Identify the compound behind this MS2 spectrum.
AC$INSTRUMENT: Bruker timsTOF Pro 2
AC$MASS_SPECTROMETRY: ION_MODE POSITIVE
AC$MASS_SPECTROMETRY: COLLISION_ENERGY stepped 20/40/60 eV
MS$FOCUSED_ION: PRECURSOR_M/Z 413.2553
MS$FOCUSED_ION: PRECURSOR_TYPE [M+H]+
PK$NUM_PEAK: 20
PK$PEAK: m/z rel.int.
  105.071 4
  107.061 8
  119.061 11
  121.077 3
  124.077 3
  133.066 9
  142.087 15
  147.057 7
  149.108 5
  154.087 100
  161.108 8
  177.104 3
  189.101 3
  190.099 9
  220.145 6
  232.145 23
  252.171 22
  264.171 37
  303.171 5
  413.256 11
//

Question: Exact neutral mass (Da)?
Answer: 412.2474
Question: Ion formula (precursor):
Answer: C23H33N4O3+
Question: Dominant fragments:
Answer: 264.171 C14H22N3O2+; 252.171 C13H22N3O2+; 232.145 C13H18N3O+; 154.087 C8H12NO2+; 142.087 C7H12NO2+
Question: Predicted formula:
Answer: C23H32N4O3
Question: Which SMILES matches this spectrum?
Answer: C(C)(C)n1cc(C2C(CNC(=O)c3cc(C)cc(C)c3)CC(=O)N2CCOC)cn1
